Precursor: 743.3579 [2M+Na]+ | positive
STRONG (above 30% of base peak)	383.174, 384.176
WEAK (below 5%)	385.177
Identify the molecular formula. C23H24N2O2
Instrument: Bruker timsTOF Pro 2
Energy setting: stepped 20/40/60 eV
CCS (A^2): 285.3
